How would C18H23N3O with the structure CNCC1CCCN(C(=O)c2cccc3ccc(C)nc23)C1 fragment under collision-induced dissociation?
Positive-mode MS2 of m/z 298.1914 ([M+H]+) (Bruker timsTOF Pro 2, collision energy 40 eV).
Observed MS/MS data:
115.055 -- 84
142.066 -- 208
170.061 -- 999
